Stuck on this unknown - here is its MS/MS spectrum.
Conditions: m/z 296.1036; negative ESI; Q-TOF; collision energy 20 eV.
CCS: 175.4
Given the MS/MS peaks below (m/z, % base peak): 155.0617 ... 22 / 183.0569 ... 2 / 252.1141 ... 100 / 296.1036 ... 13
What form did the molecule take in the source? [M-H]-. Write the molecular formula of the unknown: C16H15N3O3. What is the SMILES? O=C(O)C1CCCN1C(=O)c1cnc(-c2ccccc2)nc1.
